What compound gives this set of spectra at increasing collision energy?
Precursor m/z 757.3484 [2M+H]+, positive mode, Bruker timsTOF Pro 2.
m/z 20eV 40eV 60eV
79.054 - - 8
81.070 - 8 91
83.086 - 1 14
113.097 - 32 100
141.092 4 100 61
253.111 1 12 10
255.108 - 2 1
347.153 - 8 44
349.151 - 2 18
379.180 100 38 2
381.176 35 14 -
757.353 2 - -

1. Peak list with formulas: 253.111 C13H18ClN2O+; 141.092 C8H13O2+; 113.097 C7H13O+; 83.086 C6H11+; 81.070 C6H9+
2. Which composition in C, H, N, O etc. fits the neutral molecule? C20H27ClN2O3
3. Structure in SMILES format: C1CCCCN1C(=O)c1ccc(Cl)c(NC(=O)C2(CCOC)CCC2)c1
4. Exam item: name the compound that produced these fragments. N-[2-chloro-5-(piperidine-1-carbonyl)phenyl]-1-(2-methoxyethyl)cyclobutane-1-carboxamide
